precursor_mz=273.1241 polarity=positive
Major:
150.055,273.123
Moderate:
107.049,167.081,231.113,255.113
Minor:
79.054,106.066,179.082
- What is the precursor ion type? [M+H-H2O]+
- How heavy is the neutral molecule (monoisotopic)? 290.1267
- Write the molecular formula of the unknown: C15H18N2O4
- DBE: 8
- Resolved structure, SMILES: O=C(NC1CC1C1CC1C(=O)O)c1coc(C2CCC2)n1
- MS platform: Bruker timsTOF Pro 2
- CE: 20 eV
- Collision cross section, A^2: 162.0
